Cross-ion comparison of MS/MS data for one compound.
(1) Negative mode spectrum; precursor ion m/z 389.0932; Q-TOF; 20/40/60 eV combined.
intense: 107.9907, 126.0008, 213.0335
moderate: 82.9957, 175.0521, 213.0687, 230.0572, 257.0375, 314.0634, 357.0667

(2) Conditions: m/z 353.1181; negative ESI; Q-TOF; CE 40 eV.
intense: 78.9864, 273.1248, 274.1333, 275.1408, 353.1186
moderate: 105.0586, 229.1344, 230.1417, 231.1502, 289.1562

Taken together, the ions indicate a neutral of 354.1238 from 389.0932 as [M+Cl]-, 354.1254 from 353.1181 as [M-H]-.
Formula: C16H22N2O5S
Fragments: from the [M+Cl]- precursor, 213.0335 C8H9N2O3S-
Smiles: Cc1ccc(C(=O)NC2CCC(C(=O)O)CC2)cc1NS(C)(=O)=O
